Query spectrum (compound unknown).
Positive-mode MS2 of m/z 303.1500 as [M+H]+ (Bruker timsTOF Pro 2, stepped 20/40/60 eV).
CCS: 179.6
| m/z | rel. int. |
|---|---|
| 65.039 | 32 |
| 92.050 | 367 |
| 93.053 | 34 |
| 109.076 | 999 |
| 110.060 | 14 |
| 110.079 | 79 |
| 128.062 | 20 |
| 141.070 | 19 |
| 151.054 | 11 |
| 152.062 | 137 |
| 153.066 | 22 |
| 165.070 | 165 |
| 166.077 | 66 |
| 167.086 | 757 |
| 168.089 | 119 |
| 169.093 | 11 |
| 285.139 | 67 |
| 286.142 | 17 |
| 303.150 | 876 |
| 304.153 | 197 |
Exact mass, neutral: 302.1419
Give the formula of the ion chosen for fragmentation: C20H19N2O+
Which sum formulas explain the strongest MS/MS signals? 167.086 C13H11+; 165.070 C13H9+; 152.062 C12H8+; 109.076 C6H9N2+; 92.050 C6H6N+
What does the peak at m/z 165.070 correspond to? C13H9+
Which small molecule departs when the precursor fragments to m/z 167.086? C7H8N2O
Top-ranked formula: C20H18N2O
How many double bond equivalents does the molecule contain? 13
Present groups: amide; benzene ring; pyridine
Structure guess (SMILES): c1cc(C)cc(NC(=O)Cc2ccc(-c3ccccc3)cc2)n1
